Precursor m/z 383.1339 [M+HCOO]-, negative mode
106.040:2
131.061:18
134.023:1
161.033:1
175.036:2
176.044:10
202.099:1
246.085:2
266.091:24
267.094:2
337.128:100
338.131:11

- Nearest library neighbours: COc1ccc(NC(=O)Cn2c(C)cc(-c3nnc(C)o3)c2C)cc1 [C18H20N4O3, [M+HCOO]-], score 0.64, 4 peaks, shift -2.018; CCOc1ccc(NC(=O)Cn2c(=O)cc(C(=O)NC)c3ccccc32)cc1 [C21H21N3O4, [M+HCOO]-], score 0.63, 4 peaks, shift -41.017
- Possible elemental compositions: C16H17F3N4O (+0.7 ppm), C14H14N10O (+1.5 ppm), C12H19N8O2P (-3.4 ppm), C15H21F3O5 (+4.7 ppm), C9H14F4N10 (+5.3 ppm); 60 CHNOPSFCl formulas within 10 ppm
- Top-ranked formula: C16H17F3N4O
- Major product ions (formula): 337.128 C16H16F3N4O-; 266.091 C13H11F3N3-; 176.044 C6H5F3N3-; 131.061 C8H7N2-
- Which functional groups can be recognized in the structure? amide, benzene ring, pyrimidine, trifluoromethyl
- Annotated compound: N-ethyl-3-({[4-methyl-6-(trifluoromethyl)pyrimidin-2-yl]amino}methyl)benzamide
- Enter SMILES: CCNC(=O)c1cccc(CNc2nc(C)cc(C(F)(F)F)n2)c1
- Instrument: Bruker timsTOF Pro 2
- Which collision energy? stepped 20/40/60 eV
- CCS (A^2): 188.2
